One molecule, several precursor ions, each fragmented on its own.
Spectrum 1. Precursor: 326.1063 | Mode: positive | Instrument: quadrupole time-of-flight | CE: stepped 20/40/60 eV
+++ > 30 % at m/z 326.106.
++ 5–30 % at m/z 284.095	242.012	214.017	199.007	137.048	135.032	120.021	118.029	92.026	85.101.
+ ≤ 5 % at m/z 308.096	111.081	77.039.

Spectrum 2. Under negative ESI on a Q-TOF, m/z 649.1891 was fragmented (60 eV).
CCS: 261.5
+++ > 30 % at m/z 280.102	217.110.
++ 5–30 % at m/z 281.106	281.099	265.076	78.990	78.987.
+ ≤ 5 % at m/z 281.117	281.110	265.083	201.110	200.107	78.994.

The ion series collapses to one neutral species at 325.0990 from 326.1063 as [M+H]+; 325.0982 from 649.1891 as [2M-H]-.
FORMULA	C15H19NO5S
FRAGMENTS	from the [2M-H]- precursor, 280.102 C14H18NO3S-; 200.107 C13H14NO-; 78.987 CH3O2S-
SMILES	N(C(=O)CC(C)C1CC1)c1cc(C(=O)O)cc(S(C)(=O)=O)c1
